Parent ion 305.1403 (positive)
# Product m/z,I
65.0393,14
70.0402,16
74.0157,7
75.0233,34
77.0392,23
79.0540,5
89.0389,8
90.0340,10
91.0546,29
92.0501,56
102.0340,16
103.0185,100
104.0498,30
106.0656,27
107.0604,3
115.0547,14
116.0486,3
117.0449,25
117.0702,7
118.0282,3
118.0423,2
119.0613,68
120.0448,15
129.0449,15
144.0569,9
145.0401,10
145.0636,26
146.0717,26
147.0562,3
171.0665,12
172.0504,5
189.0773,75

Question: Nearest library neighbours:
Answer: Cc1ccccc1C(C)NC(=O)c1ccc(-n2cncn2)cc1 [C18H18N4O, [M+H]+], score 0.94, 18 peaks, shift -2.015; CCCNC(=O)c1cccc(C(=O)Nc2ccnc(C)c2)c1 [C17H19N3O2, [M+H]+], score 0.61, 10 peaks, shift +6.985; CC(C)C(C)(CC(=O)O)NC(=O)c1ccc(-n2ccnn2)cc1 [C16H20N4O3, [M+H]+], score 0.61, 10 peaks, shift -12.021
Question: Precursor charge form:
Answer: [M+H]+
Question: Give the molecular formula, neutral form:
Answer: C18H16N4O
Question: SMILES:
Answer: O=C(NC1CCc2ccccc21)c1ccc(-n2cncn2)cc1
Question: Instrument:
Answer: Bruker timsTOF Pro 2
Question: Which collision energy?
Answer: 60 eV
Question: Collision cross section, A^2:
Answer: 189.2
